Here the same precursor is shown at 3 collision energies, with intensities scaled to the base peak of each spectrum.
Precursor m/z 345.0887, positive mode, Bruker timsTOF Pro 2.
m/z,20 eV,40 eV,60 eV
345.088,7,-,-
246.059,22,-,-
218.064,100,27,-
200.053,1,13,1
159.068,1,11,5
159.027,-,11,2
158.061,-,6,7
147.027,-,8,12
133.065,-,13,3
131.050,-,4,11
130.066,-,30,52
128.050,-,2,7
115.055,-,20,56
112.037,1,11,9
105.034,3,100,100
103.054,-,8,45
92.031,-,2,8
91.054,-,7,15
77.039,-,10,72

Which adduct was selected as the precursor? [M+H]+
Formula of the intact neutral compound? C15H15F3N2O2S
Compound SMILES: N(CC(F)(F)F)C(=O)C(C)SCc1cc(-c2ccccc2)on1
